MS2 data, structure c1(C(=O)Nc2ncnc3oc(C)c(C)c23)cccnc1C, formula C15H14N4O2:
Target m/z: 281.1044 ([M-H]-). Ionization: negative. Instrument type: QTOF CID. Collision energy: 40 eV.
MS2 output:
{"mzs": [92.0513, 117.0461, 160.0517, 162.0679, 188.0470],
 "intensities": [12, 2, 15, 100, 4]}
